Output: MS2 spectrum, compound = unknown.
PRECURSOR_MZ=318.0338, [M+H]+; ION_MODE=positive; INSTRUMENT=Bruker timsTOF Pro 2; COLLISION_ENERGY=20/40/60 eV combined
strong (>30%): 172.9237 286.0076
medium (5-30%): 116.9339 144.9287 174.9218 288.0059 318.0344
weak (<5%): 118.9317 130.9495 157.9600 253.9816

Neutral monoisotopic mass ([M+H]+): 318.0338 - 1.0073 = 317.0265 Da
The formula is C12H16BrNO4 (+0.8 ppm, RDBE 5).
Interpreting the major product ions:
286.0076 C11H13BrNO3+, loss of methanol (CH4O)
172.9237 C5H2BrO2+, loss of C7H15NO2
157.9600 C5H5BrN+, loss of C7H12O4
144.9287 C4H2BrO+, loss of C8H15NO3
116.9339 C3H2Br+, loss of C9H15NO4
Annotation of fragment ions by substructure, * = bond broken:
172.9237 *C(=O)c1coc(Br)c1
144.9287 *c1coc(Br)c1
Compound: COCC1CC(OC)CN1C(=O)c1coc(Br)c1; Formula: C12H16BrNO4
